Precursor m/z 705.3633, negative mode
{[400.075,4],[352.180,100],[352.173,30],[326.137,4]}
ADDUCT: [2M-H]-
NEUTRAL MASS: 353.1852
FORMULA: C19H23N5O2
INSTRUMENT: Bruker timsTOF Pro 2
COLLISION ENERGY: 20/40/60 eV combined
CCS: 271.5
